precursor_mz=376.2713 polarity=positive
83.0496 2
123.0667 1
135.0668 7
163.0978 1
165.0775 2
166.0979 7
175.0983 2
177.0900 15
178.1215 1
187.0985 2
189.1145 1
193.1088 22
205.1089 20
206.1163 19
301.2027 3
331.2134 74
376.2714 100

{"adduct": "[M+H]+", "candidate_formulas": "C20H33N5O2 (+1.6 ppm), C19H38ClN3O2 (-3.3 ppm), C17H34F5N3 (-8.7 ppm); 14 CHNOPSFCl formulas within 10 ppm", "formula": "C20H33N5O2", "smiles": "CN(C)CC1CC(O)CN1c1cc(NCC(C)(C)C2=CCOCC2)ncn1", "instrument": "Bruker timsTOF Pro 2", "collision_energy": "stepped 20/40/60 eV", "ccs": "199.2"}
